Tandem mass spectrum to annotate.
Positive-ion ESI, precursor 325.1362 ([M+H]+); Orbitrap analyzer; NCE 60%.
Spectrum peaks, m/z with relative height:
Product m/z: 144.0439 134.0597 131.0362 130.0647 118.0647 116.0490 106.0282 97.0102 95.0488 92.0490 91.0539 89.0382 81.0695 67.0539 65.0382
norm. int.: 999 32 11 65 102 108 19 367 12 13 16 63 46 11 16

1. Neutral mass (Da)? 324.1296
2. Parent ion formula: C19H21N2OS+
3. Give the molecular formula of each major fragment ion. 144.0439 C9H6NO+; 118.0647 C8H8N+; 116.0490 C8H6N+; 97.0102 C5H5S+; 81.0695 C6H9+
4. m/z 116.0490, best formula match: C8H6N+
5. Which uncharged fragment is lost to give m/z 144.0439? C10H15NS
6. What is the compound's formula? C19H20N2OS
7. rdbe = 11
8. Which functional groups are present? amide, benzene ring, indole, thiophene
9. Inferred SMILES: O=C(NCC1(c2ccsc2)CCCC1)c1cc2ccccc2[nH]1
